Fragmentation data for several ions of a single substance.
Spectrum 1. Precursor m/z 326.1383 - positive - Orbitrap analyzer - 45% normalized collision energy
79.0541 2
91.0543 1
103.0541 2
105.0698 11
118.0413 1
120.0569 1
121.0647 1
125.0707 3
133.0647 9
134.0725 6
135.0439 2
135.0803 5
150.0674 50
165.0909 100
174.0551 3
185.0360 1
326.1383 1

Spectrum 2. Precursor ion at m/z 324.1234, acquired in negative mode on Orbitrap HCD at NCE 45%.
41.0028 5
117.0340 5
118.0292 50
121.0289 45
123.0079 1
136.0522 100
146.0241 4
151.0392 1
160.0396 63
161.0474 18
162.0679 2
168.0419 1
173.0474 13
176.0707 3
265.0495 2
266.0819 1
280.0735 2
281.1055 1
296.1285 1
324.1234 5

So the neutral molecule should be 325.1310 from 326.1383 as [M+H]+, 325.1307 from 324.1234 as [M-H]-.
- What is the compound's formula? C19H19NO4
- Can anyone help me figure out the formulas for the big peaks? from the [M-H]- precursor, 173.0474 C10H7NO2-; 161.0474 C9H7NO2-; 160.0396 C9H6NO2-; 136.0522 C8H8O2-; 121.0289 C7H5O2-
- Give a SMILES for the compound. COc1ccc(CCNc2cc(=O)oc3ccccc23)cc1OC
